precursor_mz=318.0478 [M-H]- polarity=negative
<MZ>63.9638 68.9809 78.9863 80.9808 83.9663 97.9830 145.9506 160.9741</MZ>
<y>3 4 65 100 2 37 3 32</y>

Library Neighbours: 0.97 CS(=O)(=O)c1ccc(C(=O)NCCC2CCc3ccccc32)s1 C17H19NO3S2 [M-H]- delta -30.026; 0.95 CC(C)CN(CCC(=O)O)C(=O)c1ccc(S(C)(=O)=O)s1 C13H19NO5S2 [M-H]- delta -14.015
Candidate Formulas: C12H17NO5S2 (+0.8 ppm), C9H15F2NO7S (+4.2 ppm), C14H11FN3O3P (+9.0 ppm); 71 CHNOPSFCl formulas within 10 ppm
Formula: C12H17NO5S2
Fragments: 160.9741 C5H5O2S2-; 80.9808 C4HS-; 78.9863 CH3O2S-
Smiles: CCCC(CNC(=O)c1ccc(S(C)(=O)=O)s1)C(=O)O
Instrument: Bruker timsTOF Pro 2
Collision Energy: 60 eV
Ccs: 177.4
